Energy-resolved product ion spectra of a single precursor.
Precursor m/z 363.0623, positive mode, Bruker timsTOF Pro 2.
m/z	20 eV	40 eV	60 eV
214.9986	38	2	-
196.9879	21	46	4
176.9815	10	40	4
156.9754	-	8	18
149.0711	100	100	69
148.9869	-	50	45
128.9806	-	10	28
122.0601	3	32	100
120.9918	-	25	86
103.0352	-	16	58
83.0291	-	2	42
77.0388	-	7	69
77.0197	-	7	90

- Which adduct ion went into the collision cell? [M+H]+
- Assigned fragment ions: 149.0711 C8H9N2O+; 120.9918 C4H3F2S+; 103.0352 C5H5F2+; 77.0388 C6H5+; 77.0197 C3H3F2+
- Predicted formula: C14H13F3N2O4S
- SMILES: COc1ccc(-c2noc(C3CS(=O)(=O)CC3C(F)(F)F)n2)cc1
